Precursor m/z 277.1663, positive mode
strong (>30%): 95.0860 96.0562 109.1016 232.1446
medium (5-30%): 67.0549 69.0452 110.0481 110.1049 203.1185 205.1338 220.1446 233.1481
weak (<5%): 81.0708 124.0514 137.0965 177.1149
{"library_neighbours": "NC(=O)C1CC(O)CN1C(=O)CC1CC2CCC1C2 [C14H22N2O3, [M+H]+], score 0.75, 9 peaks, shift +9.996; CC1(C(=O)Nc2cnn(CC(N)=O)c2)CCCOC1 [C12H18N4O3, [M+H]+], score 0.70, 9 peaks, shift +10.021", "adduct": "[M+H]+", "formula": "C14H20N4O2", "precursor_ion": "C14H21N4O2+", "fragments": "232.1446 C13H18N3O+; 109.1016 C8H13+; 96.0562 C4H6N3+; 95.0860 C7H11+; 67.0549 C5H7+", "smiles": "C1C2CCC(C2)C1CC(=O)Nc1cnn(CC(N)=O)c1", "instrument": "Bruker timsTOF Pro 2", "collision_energy": "40 eV", "ccs": "176.5"}
